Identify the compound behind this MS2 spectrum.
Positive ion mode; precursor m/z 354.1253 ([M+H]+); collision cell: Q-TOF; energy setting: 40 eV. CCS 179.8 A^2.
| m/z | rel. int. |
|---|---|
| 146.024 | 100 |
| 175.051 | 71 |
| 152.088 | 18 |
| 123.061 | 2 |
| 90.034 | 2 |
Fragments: 152.088 C9H11FN+; 146.024 C8H4NO2+
Formula: C19H16FN3O3
Groups: amide, benzene ring, pyrimidine, aryl fluoride
Smiles: O=C(Cn1c(=O)[nH]c2ccccc2c1=O)N1CCc2ccc(F)cc2C1
